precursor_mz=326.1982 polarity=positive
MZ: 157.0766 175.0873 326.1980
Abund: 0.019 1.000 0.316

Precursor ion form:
[M+H]+
Which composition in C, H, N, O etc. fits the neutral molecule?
C18H23N5O
What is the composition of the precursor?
C18H24N5O+
functional_groups:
amide, pyridine, pyrrolidine, pyrazole
Suggested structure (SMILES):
Cc1cnn(C2CCN(C(=O)c3cccnc3N3CCCC3)C2)c1
Which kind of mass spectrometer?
Bruker timsTOF Pro 2
Collision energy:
20 eV
CCS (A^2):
178.0
